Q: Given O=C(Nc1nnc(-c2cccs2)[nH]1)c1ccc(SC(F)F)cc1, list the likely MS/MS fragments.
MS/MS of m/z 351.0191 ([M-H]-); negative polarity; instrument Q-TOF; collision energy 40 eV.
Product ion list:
abundant [30-100%] at m/z 191.003 [C7H3N4OS-].
less abundant [5-30%] at m/z 164.016 [C8H6NOS-] / 229.002 / 272.019 [C12H8N4S2-] / 299.006 [C13H7N4OS2-] / 300.014 [C13H8N4OS2-] / 351.019 [C14H9F2N4OS2-].
low abundance [0-5%] at m/z 159.007.
Ion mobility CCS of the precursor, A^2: 179.9
